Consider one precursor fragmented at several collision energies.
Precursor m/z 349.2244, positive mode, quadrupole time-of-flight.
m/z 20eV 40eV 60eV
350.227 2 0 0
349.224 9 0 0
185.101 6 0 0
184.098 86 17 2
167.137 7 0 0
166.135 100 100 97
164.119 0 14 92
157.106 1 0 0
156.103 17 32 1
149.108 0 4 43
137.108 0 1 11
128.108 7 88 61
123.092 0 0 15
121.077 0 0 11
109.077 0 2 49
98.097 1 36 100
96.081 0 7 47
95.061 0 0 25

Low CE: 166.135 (C9H16N3+) most intense. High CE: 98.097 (C6H12N+) most intense.
adduct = [M+H]+
fragments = 184.098 C9H14NO3+, 166.135 C9H16N3+, 164.119 C9H14N3+, 156.103 C8H14NO2+, 149.108 C9H13N2+, 137.108 C8H13N2+, 128.108 C7H14NO+, 123.092 C7H11N2+
formula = C18H28N4O3
smiles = COC1CCCCN(CC(=O)N2CCC(c3cc(C)n[nH]3)CC2)C1=O
